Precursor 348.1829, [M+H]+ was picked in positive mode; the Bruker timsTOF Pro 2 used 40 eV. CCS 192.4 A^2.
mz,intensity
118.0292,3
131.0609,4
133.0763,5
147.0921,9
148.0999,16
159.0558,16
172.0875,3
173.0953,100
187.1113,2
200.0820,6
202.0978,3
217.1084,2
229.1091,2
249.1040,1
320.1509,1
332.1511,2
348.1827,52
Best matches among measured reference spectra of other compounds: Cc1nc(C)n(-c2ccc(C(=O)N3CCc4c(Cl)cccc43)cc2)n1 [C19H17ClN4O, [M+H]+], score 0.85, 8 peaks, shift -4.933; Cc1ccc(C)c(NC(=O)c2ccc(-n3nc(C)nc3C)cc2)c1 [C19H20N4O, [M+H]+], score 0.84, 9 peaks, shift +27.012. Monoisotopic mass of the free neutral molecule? 347.1746. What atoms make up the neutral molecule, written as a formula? C20H21N5O. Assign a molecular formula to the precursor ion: C20H22N5O+. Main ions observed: 200.0820 C11H10N3O+, 159.0558 C9H7N2O+, 148.0999 C9H12N2+, 147.0921 C9H11N2+, 133.0763 C8H9N2+. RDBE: 13. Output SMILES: Cc1nc(C)n(-c2ccc(C(=O)N3CCN(C)c4ccccc43)cc2)n1. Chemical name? 1-[4-(3,5-dimethyl-1H-1,2,4-triazol-1-yl)benzoyl]-4-methyl-1,2,3,4-tetrahydroquinoxaline.
